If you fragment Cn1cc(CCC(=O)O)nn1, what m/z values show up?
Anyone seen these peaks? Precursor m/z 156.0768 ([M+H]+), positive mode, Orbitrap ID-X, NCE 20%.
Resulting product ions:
strong (>30%): 138.066 [C6H8N3O+]
medium (5-30%): 68.049 156.077 [C6H10N3O2+] 82.065 42.034
weak (<5%): 69.033
